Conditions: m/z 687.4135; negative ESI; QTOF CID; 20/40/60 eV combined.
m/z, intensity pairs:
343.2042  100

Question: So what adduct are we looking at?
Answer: [2M-H]-
Question: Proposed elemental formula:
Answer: C20H28N2O3
Question: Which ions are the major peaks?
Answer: 343.2042 C20H27N2O3-
Question: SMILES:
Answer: c1ccccc1C1(CNC(=O)CN2CCCC2C(=O)O)CCCCC1
